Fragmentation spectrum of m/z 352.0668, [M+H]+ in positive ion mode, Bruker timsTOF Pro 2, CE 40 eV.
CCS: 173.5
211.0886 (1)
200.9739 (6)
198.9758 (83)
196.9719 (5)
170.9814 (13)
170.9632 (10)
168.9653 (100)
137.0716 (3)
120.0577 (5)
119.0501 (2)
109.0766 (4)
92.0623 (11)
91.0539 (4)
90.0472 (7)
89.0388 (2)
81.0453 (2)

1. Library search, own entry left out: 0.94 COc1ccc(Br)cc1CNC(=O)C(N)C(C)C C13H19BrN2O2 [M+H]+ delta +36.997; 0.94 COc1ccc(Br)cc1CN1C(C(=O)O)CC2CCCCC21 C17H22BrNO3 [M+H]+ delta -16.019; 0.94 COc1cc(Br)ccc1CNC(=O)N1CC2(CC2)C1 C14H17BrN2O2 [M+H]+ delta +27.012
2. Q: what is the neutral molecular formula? C15H18BrN3O2
3. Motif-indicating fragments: 91.0539 = benzyl/tropylium
4. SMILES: c1(Br)ccc(OC)c(CNC2CCOC2c2ccn[nH]2)c1
